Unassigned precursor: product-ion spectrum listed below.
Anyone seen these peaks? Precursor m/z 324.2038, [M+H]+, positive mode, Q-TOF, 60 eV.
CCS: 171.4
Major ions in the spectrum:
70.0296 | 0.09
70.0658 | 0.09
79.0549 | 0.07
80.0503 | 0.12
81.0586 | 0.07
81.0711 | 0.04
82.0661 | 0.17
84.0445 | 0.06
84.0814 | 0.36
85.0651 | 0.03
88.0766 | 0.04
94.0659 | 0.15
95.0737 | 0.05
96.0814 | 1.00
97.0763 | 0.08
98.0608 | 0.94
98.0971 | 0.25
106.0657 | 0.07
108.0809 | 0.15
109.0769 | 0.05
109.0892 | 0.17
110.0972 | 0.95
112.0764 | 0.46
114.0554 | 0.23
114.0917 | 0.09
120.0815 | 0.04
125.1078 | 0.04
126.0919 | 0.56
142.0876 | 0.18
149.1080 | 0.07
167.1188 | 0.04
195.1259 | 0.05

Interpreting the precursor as [M+H]+ gives M = 324.2038 - 1.0073, i.e. 323.1965 Da.
Tolerance 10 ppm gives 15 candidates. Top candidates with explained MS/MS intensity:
C15H25N5O3 +2.4 ppm, 98%
C9H26N9O2P +5.6 ppm, 96%
C10H23F2N9O -8.8 ppm, 89%
Parsimony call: C15H25N5O3 (+2.4 ppm, RDBE 6) beats C9H26N9O2P, which covers the fragments equally but needs more heteroatom kinds.
So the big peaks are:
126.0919 C7H12NO+, loss of C8H14N4O2
112.0764 C6H10NO+, loss of C9H16N4O2
110.0972 C7H12N+, loss of C8H14N4O3
98.0608 C5H8NO+, loss of C10H18N4O2
96.0814 C6H10N+, loss of C9H16N4O3
Fragment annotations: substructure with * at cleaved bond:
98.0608 *N1CCCC(*)(O)C1
With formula C15H25N5O3, the structure that explains the spectrum is O=C(CCN1CCCC(O)(Cn2ccnn2)C1)N1CCOCC1.
